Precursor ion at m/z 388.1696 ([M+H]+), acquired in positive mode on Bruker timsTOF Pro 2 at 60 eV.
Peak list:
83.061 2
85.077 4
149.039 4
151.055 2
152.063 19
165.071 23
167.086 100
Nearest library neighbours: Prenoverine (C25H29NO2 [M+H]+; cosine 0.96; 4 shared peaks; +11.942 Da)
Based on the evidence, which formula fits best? C20H25N3O3S
What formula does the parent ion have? C20H26N3O3S+
Interpreted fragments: 167.086 C13H11+; 165.071 C13H9+; 152.063 C12H8+
Which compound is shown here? 4-(2-{[1,1'-biphenyl]-4-yl}acetyl)-N,N-dimethylpiperazine-1-sulfonamide
Annotated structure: CN(C)S(=O)(=O)N1CCN(C(=O)Cc2ccc(-c3ccccc3)cc2)CC1
